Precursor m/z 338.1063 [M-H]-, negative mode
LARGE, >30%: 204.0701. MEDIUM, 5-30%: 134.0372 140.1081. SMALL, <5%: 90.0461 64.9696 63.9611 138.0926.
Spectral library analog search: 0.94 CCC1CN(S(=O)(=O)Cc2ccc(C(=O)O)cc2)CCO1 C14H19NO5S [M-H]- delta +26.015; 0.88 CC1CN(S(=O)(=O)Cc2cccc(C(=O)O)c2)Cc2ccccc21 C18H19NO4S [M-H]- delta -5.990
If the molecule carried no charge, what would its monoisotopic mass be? 339.1140
Identify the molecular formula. C16H21NO5S
Loss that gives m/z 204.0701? C8H6O2
In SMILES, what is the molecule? O=C(O)c1cccc(CS(=O)(=O)N2CCOC3CCCCC32)c1
Instrument: Bruker timsTOF Pro 2
Energy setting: 40 eV
CCS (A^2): 195.6
